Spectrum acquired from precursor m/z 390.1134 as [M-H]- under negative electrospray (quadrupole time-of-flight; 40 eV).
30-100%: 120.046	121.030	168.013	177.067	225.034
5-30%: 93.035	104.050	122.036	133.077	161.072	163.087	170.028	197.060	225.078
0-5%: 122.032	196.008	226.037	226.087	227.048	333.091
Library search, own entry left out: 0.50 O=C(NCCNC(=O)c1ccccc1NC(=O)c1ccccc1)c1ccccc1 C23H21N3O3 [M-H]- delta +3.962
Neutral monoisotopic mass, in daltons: 391.1202
What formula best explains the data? C18H21N3O5S
Label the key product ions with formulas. 225.034 C9H9N2O3S-; 121.030 C7H5O2-; 120.046 C7H6NO-
Q: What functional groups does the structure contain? sulfonamide; urea; benzene ring
Tentative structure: CNS(=O)(=O)c1ccc(CNC(=O)N(C)Cc2ccc3c(c2)OCO3)cc1
